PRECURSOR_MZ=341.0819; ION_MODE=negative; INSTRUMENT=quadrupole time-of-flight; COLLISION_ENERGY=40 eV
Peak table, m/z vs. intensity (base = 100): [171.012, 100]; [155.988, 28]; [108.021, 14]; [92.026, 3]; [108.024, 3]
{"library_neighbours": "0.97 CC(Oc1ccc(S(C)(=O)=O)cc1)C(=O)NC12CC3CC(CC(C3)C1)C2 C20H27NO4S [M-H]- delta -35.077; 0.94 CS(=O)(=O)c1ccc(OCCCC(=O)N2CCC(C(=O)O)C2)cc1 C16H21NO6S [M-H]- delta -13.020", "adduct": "[M+HCOO]-", "candidate_formulas": "C13H16N2O4S (+2.1 ppm), C15H18Cl2N2 (-3.4 ppm), C19H11F3 (+8.1 ppm); 48 CHNOPSFCl formulas within 10 ppm", "formula": "C13H16N2O4S", "smiles": "C#CCNC(=O)NCCOc1ccc(S(C)(=O)=O)cc1"}
